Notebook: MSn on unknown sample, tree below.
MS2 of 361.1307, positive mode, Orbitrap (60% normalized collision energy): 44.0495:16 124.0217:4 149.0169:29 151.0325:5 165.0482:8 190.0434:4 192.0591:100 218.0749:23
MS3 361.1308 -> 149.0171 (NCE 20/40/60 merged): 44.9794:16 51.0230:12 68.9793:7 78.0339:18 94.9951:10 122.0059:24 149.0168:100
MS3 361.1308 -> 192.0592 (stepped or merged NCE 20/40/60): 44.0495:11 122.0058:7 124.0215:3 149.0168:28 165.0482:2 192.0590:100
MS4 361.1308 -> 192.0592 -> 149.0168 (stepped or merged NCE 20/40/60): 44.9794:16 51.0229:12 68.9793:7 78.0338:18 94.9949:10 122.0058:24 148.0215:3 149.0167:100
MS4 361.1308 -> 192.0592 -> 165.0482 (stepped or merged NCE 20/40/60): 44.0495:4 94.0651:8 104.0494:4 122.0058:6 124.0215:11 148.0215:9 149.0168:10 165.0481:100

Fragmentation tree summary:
C15H20F3N4OS+ -(C8H15F3N2O)-> C7H5N2S+
C15H20F3N4OS+ -(C6H10F3NO)-> C9H10N3S+ -(C2H5N)-> C7H5N2S+
C15H20F3N4OS+ -(C6H10F3NO)-> C9H10N3S+ -(CHN)-> C8H9N2S+
State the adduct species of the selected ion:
[M+H]+
Molecular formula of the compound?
C15H19F3N4OS
Best-matching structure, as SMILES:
Cc1cc2c(N3CCN(CC(C)(O)C(F)(F)F)CC3)ncnc2s1
